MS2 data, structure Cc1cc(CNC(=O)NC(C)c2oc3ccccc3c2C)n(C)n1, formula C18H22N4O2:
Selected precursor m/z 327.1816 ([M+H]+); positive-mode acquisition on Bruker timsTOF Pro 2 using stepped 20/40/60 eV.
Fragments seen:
<pre>
91.0546 ... 93 C7H7+
97.0765 ... 82 C5H9N2+
109.0764 ... 373 C6H9N2+
131.0496 ... 95 C9H7O+
131.0861 ... 67 C10H11+
152.0824 ... 665 C7H10N3O+
159.0810 ... 999 C11H11O+
327.1823 ... 718 C18H23N4O2+
</pre>
CCS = 172.4
